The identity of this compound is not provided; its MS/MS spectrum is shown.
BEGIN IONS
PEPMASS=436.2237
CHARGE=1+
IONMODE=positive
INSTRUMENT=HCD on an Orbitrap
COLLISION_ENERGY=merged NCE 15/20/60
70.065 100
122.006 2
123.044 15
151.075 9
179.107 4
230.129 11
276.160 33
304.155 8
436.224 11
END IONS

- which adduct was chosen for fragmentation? [M+H]+
- Which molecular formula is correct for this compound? C25H29N3O4
- Which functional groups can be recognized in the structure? amide, benzene ring, pyrrolidine
- Any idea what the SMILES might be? CCOc1ccc(CC(=O)N2CCCC2c2nc(-c3ccccc3C)no2)cc1OCC
- Common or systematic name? 2-(3,4-DIETHOXYPHENYL)-1-{2-[3-(2-METHYLPHENYL)-1,2,4-OXADIAZOL-5-YL]PYRROLIDIN-1-YL}ETHAN-1-ONE
